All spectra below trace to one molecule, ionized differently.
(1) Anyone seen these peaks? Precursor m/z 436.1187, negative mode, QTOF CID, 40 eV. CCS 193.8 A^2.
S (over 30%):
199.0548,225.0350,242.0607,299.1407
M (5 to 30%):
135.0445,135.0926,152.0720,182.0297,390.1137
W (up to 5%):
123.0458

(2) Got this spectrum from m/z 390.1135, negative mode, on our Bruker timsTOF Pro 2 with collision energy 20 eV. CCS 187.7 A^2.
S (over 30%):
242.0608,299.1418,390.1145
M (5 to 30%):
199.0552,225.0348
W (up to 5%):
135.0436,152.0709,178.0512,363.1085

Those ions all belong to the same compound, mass 391.1205 from 436.1187 as [M+HCOO]-, 391.1208 from 390.1135 as [M-H]-.
FORMULA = C18H21N3O5S
FRAGMENTS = from the [M-H]- precursor, 299.1418 C17H19N2O3-; 242.0608 C9H12N3O3S-; 152.0709 C8H10NO2-
SMILES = CC(NC(=O)NCCc1ccc2c(c1)OCO2)c1cccc(S(N)(=O)=O)c1
